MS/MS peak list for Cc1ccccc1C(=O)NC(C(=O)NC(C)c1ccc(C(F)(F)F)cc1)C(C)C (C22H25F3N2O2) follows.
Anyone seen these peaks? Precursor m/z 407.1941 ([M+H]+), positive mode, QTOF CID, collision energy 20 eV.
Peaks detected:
low abundance (0-5%) | 164.0684
less abundant (5-30%) | 190.0850 [C9H11F3N+]; 191.0896
abundant (30-100%) | 218.1183 [C13H16NO2+]; 119.0495 [C8H7O+]; 190.1236
Ion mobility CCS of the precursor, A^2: 205.4
